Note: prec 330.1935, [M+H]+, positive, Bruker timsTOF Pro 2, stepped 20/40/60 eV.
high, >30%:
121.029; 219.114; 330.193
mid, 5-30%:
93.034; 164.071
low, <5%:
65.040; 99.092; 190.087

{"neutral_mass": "329.1852", "formula": "C17H23N5O2", "precursor_ion": "C17H24N5O2+", "fragments": "219.114 C12H15N2O2+; 121.029 C7H5O2+; 93.034 C6H5O+", "smiles": "CCn1c(C)nnc1CN1CCN(C(=O)c2cccc(O)c2)CC1"}
